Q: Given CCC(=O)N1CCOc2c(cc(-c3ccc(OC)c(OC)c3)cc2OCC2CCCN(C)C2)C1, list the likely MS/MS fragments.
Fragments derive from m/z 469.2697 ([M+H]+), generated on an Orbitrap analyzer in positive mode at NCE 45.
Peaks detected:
# +++, above 30% of base peak
58.0648 [C3H8N+] 110.0960 [C7H12N+] 112.1116 [C7H14N+]
# ++, 5-30%
100.0752 [C5H10NO+] 370.2014 [C22H28NO4+] 469.2693 [C27H37N2O5+]
# +, below 5%
44.0493 [C2H6N+] 70.0647 [C4H8N+] 84.0803 [C5H10N+] 113.1193 [C7H15N+]
